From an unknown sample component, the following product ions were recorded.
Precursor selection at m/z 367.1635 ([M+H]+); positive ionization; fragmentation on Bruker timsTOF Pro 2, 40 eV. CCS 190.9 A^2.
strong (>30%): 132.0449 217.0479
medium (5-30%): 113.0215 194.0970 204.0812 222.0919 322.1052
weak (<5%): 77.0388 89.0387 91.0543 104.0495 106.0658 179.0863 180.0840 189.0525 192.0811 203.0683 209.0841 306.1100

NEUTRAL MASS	366.1555
PRECURSOR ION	C19H22F3N2O2+
FRAGMENTS	322.1052 C17H15F3NO2+; 217.0479 C10H8F3O2+; 204.0812 C15H10N+; 132.0449 C8H6NO+; 113.0215 C3H4F3O+
NEUTRAL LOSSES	C2H7N (dimethylamine or ethylamine) to 322.1052
DIAGNOSTIC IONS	91.0543 = benzyl/tropylium
FORMULA	C19H21F3N2O2
RDBE	9
GROUPS	amide, tertiary amine, benzene ring, trifluoromethyl
SMILES	CN(C)Cc1ccccc1NC(=O)c1ccc(COCC(F)(F)F)cc1
